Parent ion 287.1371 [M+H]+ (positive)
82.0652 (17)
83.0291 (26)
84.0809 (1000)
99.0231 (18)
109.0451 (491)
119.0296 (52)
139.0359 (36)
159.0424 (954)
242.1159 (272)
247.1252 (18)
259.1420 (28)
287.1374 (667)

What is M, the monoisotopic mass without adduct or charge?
286.1293
Empirical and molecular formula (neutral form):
C14H17F3N2O
Enter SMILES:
C1CCNC(=O)C(NCc2ccccc2C(F)(F)F)C1
Proper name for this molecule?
3-({[2-(trifluoromethyl)phenyl]methyl}amino)azepan-2-one
Instrument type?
Bruker timsTOF Pro 2
Energy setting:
20/40/60 eV combined
Collision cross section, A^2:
158.5
